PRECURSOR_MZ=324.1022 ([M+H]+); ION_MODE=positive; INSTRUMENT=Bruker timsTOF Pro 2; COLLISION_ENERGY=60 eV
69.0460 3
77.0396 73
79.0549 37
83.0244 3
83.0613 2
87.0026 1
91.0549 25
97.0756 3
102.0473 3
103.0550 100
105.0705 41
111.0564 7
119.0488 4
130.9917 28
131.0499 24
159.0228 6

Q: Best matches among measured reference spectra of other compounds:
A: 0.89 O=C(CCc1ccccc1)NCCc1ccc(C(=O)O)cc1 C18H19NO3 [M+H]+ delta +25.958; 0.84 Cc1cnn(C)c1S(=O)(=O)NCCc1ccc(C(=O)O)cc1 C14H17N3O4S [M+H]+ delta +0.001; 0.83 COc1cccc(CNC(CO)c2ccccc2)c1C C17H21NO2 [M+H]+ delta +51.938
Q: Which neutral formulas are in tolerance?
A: C12H11F2N7O2 (+2.1 ppm), C13H22ClNO4S (-2.7 ppm), C14H17N3O4S (+2.9 ppm), C15H18FN3S2 (+7.1 ppm); 66 CHNOPSFCl formulas within 10 ppm
Q: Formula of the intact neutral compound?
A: C14H17N3O4S
Q: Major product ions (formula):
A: 105.0705 C8H9+; 103.0550 C8H7+; 77.0396 C6H5+
Q: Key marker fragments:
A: 91.0549 = benzyl/tropylium; 77.0396 = phenyl
Q: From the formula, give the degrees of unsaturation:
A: 8
Q: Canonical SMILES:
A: C(CNS(=O)(=O)c1ccnn1CC)c1ccc(C(=O)O)cc1
